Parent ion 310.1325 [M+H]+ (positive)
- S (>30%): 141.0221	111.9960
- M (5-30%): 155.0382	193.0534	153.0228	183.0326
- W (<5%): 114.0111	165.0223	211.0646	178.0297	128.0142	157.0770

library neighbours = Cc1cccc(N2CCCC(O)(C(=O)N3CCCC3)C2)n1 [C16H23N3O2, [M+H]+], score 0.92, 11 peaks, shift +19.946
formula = C15H20ClN3O2
fragments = 193.0534 C10H10ClN2+; 183.0326 C8H8ClN2O+; 165.0223 C8H6ClN2+; 155.0382 C7H8ClN2+; 153.0228 C7H6ClN2+; 141.0221 C6H6ClN2+; 114.0111 C5H5ClN+; 111.9960 C5H3ClN+
smiles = O=C(N1CCCC1)C1(O)CCCN(c2ccc(Cl)cn2)C1
instrument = Bruker timsTOF Pro 2
collision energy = 60 eV
ccs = 169.0
